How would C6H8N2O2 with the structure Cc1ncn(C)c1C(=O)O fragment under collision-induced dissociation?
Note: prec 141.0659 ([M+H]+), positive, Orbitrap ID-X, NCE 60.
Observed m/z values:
strong (>30%): 42.0337 54.0336 56.0493 82.0284
medium (5-30%): 68.0492 70.0648 81.0444 86.0032 95.0601 97.0758 127.0500 141.0657
